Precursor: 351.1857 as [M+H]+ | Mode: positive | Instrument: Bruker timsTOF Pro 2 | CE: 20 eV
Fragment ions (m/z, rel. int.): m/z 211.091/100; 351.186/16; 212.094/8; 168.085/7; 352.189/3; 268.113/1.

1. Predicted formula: C17H26N4O2S
2. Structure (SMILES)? CC(C)(C)c1csc(CCNC(=O)N2CC(=O)N(CC3CC3)C2)n1
